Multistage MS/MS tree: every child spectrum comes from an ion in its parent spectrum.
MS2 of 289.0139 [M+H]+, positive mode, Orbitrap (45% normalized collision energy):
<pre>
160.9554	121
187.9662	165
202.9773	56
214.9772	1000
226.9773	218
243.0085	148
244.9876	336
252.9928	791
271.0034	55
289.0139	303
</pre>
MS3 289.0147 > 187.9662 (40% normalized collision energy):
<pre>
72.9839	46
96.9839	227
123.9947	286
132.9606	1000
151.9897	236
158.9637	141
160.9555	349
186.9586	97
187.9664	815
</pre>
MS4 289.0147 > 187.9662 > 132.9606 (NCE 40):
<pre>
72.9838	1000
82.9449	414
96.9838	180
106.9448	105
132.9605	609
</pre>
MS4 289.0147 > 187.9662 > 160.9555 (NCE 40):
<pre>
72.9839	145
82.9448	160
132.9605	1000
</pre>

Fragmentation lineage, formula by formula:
C11H11Cl2N2O3+ -(C4H7NO2)-> C7H4Cl2NO+ -(C2HNO)-> C5H3Cl2+
C11H11Cl2N2O3+ -(C4H7NO2)-> C7H4Cl2NO+ -(CHN)-> C6H3Cl2O+
formula: C11H10Cl2N2O3
smiles: OC1CN(c2nc3cc(Cl)cc(Cl)c3o2)CC1O
